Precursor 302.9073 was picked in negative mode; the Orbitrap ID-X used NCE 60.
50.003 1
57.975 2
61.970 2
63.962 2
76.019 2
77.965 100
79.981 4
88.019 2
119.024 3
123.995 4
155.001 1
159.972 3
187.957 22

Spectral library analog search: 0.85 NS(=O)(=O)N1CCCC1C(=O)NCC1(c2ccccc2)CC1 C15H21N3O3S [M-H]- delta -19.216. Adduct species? [M-H]-. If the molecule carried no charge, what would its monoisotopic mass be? 303.9146. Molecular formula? C6H6Cl2N2O4S2. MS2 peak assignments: 187.957 C6H3ClNO2S-, 79.981 H2NO2S-, 77.965 NO2S-. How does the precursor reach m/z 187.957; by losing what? ClH2NO2S. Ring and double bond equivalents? 4. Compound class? Benzene and substituted derivatives / Benzenesulfonamides. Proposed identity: dichlorphenamide. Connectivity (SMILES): NS(=O)(=O)c1cc(Cl)c(Cl)c(S(N)(=O)=O)c1.
